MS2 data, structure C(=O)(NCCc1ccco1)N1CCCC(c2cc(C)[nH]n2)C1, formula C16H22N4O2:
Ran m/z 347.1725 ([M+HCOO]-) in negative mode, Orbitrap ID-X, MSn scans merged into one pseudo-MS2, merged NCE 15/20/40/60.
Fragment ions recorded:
44.9978 (59), 65.0145 (3, C3HN2-), 95.0615 (42, C5H7N2-), 107.0617 (6, C6H7N2-), 162.1037 (4, C9H12N3-), 164.1192 (100, C9H14N3-), 301.1667 (27, C16H21N4O2-)
